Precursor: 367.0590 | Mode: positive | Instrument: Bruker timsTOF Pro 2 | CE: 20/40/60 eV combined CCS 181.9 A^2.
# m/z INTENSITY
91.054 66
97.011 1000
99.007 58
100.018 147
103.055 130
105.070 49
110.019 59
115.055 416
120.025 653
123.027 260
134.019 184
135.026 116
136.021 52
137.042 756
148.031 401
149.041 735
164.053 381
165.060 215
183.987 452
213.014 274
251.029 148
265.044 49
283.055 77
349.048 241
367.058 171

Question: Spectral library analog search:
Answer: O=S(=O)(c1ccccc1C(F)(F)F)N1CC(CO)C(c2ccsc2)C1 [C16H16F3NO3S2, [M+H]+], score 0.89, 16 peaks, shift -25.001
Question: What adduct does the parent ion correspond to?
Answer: [M+H]+
Question: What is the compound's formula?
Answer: C16H15FN2O3S2
Question: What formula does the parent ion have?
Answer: C16H16FN2O3S2+
Question: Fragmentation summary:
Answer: 349.048 C16H14FN2O2S2+; 213.014 C8H6FN2O2S+; 183.987 C7H3FNO2S+; 164.053 C9H10NS+; 137.042 C8H9S+; 123.027 C7H7S+; 120.025 C7H3FN+; 97.011 C5H5S+
Question: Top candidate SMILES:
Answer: N#Cc1cc(F)ccc1S(=O)(=O)N1CC(CO)C(c2ccsc2)C1
